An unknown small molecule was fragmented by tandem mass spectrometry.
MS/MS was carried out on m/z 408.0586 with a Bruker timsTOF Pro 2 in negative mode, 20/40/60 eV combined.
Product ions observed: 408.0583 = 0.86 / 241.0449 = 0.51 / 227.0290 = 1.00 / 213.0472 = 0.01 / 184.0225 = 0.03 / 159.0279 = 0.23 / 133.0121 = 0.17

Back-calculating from [M-H]-, 408.0586 + 1.0073 yields a neutral mass of 409.0659 Da.
10 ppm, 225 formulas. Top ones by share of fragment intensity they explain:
C14H7F4N9O2 0.0 ppm, 100%
C14H16ClN9S2 0.0 ppm, 100%
C18H11N5O7 +0.1 ppm, 100%
C10H12F5N5O7 +0.5 ppm, 100%
C21H16ClN3O2S +1.7 ppm, 100%
Tie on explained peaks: C21H16ClN3O2S vs C18H11N5O7. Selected C21H16ClN3O2S at +1.7 ppm, RDBE 15.
Fragment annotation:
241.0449 C13H9N2OS-, loss of C8H6ClNO
227.0290 C12H7N2OS-, loss of C9H8ClNO
Annotation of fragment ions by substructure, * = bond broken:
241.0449 *Cn1cnc2scc(-c3ccccc3)c2c1=O
227.0290 *n1cnc2scc(-c3ccccc3)c2c1=O
Identified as Cc1ccc(Cl)cc1NC(=O)Cn1cnc2scc(-c3ccccc3)c2c1=O (molecular formula C21H16ClN3O2S).
